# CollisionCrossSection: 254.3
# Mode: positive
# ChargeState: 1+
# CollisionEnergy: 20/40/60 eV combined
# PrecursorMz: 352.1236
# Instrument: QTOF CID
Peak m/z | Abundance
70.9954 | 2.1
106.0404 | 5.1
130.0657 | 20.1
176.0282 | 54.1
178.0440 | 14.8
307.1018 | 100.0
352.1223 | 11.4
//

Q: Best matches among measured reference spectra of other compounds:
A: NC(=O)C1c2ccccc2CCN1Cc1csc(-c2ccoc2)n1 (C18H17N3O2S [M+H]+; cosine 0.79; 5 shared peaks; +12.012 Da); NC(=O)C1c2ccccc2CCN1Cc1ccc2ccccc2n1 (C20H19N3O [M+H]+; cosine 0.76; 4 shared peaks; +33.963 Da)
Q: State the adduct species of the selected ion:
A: [M+H]+
Q: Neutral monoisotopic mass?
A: 351.1154
Q: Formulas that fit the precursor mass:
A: C16H24Cl2FNO2 (-1.4 ppm), C18H17N5OS (+2.7 ppm), C14H23Cl2F4N (+5.6 ppm), C11H18FN5O7 (-7.7 ppm), C15H13N9O2 (-8.3 ppm); 78 CHNOPSFCl formulas within 10 ppm
Q: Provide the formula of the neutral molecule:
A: C18H17N5OS
Q: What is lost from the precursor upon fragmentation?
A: CH3NO (formamide (or NH3 + CO)) to 307.1018
Q: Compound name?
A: (3S)-2-{[2-(pyrimidin-2-yl)-1,3-thiazol-4-yl]methyl}-1,2,3,4-tetrahydroisoquinoline-3-carboxamide
Q: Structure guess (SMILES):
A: NC(=O)C1Cc2ccccc2CN1Cc1csc(-c2ncccn2)n1
